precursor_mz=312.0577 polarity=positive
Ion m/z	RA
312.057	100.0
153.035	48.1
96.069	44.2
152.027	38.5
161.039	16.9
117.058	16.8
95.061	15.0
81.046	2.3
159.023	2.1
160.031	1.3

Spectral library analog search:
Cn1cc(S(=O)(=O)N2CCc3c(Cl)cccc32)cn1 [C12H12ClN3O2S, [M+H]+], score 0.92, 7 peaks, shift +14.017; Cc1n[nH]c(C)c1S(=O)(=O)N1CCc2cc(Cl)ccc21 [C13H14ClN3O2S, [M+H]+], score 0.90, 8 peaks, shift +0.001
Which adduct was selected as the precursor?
[M+H]+
What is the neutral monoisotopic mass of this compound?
311.0495
Identify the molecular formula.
C13H14ClN3O2S
Assign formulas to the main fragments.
152.027 C6H6N3S+, 117.058 C8H7N+, 96.069 C5H8N2+, 95.061 C5H7N2+
Elucidated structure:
Cc1n[nH]c(C)c1S(=O)(=O)N1CCc2c(Cl)cccc21
Which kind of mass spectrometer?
Bruker timsTOF Pro 2
Which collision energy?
20/40/60 eV combined
CCS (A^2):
169.2
